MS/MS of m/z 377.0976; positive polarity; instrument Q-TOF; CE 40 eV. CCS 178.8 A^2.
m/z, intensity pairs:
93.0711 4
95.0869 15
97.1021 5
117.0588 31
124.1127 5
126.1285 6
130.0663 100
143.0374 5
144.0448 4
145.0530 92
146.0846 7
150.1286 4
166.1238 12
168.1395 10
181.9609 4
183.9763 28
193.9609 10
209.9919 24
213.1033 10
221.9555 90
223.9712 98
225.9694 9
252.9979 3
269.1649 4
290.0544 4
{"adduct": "[M+H]+", "neutral_mass": "376.0899", "precursor_ion": "C17H22BrN4O+", "fragments": "145.0530 C7H5N4+; 126.1285 C8H16N+; 124.1127 C8H14N+; 97.1021 C7H13+; 95.0869 C7H11+; 93.0711 C7H9+", "formula": "C17H21BrN4O", "rdbe": "9", "groups": "amide, benzene ring, aryl bromide", "smiles": "CN(CC1CCCCC1)C(=O)c1cn(-c2ccccc2Br)nn1"}
